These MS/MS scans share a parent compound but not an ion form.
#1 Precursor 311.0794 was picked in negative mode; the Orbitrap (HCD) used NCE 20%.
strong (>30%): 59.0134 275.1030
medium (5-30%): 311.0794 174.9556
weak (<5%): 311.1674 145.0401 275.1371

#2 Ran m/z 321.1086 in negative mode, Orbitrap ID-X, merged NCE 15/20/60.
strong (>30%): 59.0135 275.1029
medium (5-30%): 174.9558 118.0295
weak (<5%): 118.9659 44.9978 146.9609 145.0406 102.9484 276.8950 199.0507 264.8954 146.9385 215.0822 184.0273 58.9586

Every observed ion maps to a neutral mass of 276.1100 from 311.0794 as [M+Cl]-; 276.1104 from 321.1086 as [M+HCOO]-.
Q: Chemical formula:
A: C14H16N2O4
Q: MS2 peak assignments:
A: from the [M+HCOO]- precursor, 275.1029 C14H15N2O4-; 145.0406 C8H5N2O-; 118.0295 C7H4NO-; 59.0135 C2H3O2-; 44.9978 CHO2-
Q: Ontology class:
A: Organoheterocyclic compounds > Benzopyrans > 1-benzopyrans
Q: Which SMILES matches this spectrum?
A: CC(=O)N(O)C1c2cc(C#N)ccc2OC(C)(C)C1O
